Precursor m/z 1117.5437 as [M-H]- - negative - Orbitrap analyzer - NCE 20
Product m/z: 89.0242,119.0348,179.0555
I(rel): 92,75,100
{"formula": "C54H86O24", "fragments": "179.0555 C6H11O6-; 119.0348 C4H7O4-; 89.0242 C3H5O3-", "class": "Prenol lipids / Terpene glycosides", "np_class": "Terpenoids; Triterpenoids; Oleanane triterpenoids", "smiles": "C1C=C2C3CC(C)(C)CCC3(C(=O)OC3OC(CO)C(O)C(O)C3O)CCC2(C)C2(C)CCC3C(C)(C)C(OC4OC(C(=O)O)C(OC5OC(CO)C(O)C(O)C5O)C(O)C4OC4OC(CO)C(O)C(O)C4O)CCC3(C)C12"}
